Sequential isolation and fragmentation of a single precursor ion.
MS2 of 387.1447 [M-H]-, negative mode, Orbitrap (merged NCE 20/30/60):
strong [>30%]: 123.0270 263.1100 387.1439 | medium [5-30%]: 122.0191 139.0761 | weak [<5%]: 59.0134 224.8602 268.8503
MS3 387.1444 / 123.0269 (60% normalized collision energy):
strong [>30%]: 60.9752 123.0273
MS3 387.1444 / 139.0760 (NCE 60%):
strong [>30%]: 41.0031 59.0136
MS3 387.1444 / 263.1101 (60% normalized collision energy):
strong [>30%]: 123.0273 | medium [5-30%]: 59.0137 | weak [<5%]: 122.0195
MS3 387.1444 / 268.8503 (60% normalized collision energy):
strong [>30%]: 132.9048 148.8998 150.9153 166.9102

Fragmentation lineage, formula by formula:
C22H27O2S2-, minus C15H20O2S gives C7H7S-
C22H27O2S2-, minus C14H16S2 gives C8H11O2-
C22H27O2S2-, minus C7H8S gives C15H19O2S-
What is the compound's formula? C22H28O2S2. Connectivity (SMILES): c1(CSC(CCCCC(=O)O)CCSCc2ccccc2)ccccc1.
